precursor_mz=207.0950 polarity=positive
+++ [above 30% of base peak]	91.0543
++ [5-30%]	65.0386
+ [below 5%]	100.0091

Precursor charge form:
[M+H]+
Candidate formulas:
C11H14N2S (-0.2 ppm), C10H16ClFO (+1.7 ppm), C9H16FO2P (+2.6 ppm)
Molecular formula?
C11H14N2S
Main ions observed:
91.0543 C7H7+
Characteristic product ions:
91.0543 = benzyl/tropylium
Report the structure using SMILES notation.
CSC1=NCCN1Cc1ccccc1
MS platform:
Orbitrap ID-X
CE:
NCE 60%
